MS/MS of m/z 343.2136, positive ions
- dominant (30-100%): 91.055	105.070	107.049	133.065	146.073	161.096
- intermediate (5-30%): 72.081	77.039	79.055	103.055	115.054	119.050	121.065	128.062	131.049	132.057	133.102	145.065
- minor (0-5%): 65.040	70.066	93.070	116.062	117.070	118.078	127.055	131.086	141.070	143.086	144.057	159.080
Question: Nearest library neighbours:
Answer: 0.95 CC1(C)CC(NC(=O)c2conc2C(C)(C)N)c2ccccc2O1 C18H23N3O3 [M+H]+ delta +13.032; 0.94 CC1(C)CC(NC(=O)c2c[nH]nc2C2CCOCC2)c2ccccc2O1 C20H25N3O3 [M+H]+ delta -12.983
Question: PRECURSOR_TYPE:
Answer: [M+H]+
Question: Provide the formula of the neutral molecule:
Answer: C19H26N4O2
Question: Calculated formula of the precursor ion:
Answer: C19H27N4O2+
Question: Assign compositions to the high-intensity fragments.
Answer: 146.073 C8H8N3+; 107.049 C7H7O+; 91.055 C7H7+
Question: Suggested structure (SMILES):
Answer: CN(C)CCn1ccc(C(=O)NC2CC(C)(C)Oc3ccccc32)n1
Question: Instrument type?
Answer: Bruker timsTOF Pro 2
Question: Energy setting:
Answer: 60 eV
Question: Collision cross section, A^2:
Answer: 194.2
